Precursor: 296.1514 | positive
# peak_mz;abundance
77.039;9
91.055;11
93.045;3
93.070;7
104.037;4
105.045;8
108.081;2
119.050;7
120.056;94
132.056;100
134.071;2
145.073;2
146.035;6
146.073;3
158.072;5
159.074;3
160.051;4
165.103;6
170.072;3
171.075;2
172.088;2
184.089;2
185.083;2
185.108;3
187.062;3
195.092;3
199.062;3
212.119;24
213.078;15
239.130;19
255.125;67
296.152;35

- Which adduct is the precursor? [M+H]+
- What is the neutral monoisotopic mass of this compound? 295.1433
- Which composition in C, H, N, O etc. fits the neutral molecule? C16H17N5O
- Deduce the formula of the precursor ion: C16H18N5O+
- Product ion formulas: 255.125 C14H15N4O+, 132.056 C7H6N3+, 120.056 C6H6N3+
- Rings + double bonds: 11
- What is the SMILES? Cc1nnc(C23CCCC2CN(c2ccncc2C#N)C3)o1
- MS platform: Bruker timsTOF Pro 2
- CE: 40 eV
- CCS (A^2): 175.1
